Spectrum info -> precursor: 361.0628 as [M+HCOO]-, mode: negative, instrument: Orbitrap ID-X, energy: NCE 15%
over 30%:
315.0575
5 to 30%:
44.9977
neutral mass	316.0648
formula	C13H17ClN2O3S
smiles	CS(=O)(=O)N1CCCC(NC(=O)c2cccc(Cl)c2)C1
